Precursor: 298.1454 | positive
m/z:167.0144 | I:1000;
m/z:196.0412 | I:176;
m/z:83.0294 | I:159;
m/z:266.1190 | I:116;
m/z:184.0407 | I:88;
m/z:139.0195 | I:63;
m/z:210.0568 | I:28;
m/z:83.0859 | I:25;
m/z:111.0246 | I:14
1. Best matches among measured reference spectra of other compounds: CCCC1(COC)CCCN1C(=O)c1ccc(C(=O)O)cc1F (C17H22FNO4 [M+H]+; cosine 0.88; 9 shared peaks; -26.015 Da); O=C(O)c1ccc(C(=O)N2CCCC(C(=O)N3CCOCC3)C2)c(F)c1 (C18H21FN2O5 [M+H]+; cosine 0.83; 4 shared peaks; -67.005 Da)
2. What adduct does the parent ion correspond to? [M+H]+
3. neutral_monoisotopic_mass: 297.1376
4. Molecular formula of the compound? C15H20FNO4
5. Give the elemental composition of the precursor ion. C15H21FNO4+
6. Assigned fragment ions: 266.1190 C14H17FNO3+; 196.0412 C9H7FNO3+; 167.0144 C8H4FO3+
7. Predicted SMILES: O=C(NCC(OC)C(C)(C)C)c1ccc(C(=O)O)cc1F
8. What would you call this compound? 3-fluoro-4-[(2-methoxy-3,3-dimethylbutyl)carbamoyl]benzoic acid
9. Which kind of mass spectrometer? Bruker timsTOF Pro 2
10. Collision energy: 20/40/60 eV combined
11. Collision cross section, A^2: 168.9
